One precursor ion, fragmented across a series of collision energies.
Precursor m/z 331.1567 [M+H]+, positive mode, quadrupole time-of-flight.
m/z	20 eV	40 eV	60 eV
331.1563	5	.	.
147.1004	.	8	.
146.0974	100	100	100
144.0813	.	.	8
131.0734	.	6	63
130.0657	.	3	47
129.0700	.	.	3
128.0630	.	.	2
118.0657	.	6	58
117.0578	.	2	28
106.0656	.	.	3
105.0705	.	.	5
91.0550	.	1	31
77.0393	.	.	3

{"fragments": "146.0974 C10H12N+, 131.0734 C9H9N+, 130.0657 C9H8N+, 118.0657 C8H8N+, 117.0578 C8H7N+, 91.0550 C7H7+", "formula": "C20H18N4O", "smiles": "N#CCn1c(CN2CCCc3ccccc32)nc2ccccc2c1=O"}
